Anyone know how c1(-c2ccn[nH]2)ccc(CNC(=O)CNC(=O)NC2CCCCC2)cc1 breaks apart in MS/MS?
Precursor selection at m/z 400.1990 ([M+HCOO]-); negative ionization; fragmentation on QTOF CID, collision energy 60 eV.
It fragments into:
         质荷比     相对强度 [%]
      73.041           21
      83.025            4
      99.020            2
     115.055            3
     143.062          100
     145.077            3
     155.061            3
     156.069            5
     157.078            5
     168.057            2
     170.072            8
     172.088            6
     185.071            3
     229.110           64
